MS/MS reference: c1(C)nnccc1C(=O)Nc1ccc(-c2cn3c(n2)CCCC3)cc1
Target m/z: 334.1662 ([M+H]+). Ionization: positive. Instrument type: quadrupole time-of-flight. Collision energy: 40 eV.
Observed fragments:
big peaks, 30-100%: 240.1136 [C14H14N3O+] 334.1668 [C19H20N5O+] 213.1267 | mid-size peaks, 5-30%: 212.1190 [C13H14N3+] 307.1566 290.1298 266.1292 215.1193
